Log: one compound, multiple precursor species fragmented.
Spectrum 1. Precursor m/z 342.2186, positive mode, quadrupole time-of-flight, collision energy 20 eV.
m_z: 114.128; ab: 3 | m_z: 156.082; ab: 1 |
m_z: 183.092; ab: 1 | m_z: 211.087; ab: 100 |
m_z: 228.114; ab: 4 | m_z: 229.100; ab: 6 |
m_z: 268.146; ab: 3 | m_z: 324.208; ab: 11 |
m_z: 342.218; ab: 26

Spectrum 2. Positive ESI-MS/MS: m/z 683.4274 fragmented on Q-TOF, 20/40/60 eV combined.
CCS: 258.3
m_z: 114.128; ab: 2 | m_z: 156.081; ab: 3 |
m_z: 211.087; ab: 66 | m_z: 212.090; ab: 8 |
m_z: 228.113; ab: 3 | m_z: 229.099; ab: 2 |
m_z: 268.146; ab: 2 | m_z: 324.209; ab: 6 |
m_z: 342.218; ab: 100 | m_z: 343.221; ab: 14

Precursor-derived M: 341.2113 from 342.2186 as [M+H]+, 341.2101 from 683.4274 as [2M+H]+.
- Neutral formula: C20H27N3O2
- Fragment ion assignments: from the [M+H]+ precursor, 324.208 C20H26N3O+, 268.146 C16H18N3O+, 228.114 C13H14N3O+, 211.087 C13H11N2O+
- Output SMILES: CCC(NC(=O)c1cccc(NCc2ccccn2)c1)C(O)C(C)C
